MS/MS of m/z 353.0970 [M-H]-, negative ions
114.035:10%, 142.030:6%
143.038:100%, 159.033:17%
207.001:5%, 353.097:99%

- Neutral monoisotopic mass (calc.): 354.1038
- What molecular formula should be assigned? C19H18N2O3S
- What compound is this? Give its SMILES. CC1c2ccccc2CCN1S(=O)(=O)c1ccc2[nH]c(=O)ccc2c1
- Which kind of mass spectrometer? Bruker timsTOF Pro 2
- CE: 20/40/60 eV combined
- Collision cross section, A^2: 183.7
